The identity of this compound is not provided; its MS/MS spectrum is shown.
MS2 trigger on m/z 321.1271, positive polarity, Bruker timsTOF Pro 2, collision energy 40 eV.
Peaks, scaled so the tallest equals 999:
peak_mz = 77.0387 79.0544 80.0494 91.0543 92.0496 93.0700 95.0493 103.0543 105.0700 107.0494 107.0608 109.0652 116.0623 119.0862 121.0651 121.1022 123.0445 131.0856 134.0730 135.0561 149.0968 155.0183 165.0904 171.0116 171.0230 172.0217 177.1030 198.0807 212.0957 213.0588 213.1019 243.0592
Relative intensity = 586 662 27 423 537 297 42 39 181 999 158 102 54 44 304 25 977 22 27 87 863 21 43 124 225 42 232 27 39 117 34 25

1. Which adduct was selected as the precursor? [M+H]+
2. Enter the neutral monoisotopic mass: 320.1195
3. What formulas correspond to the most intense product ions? 149.0968 C10H13O+, 121.0651 C8H9O+, 107.0494 C7H7O+, 93.0700 C7H9+, 92.0496 C6H6N+, 91.0543 C7H7+, 79.0544 C6H7+, 77.0387 C6H5+
4. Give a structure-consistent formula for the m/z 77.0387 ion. C6H5+
5. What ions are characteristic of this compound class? 77.0387 = phenyl
6. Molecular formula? C16H20N2O3S
7. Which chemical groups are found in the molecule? sulfonamide; benzene ring; pyridine
8. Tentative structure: C(C)COc1ccc(S(=O)(=O)NCc2ccccn2)cc1C
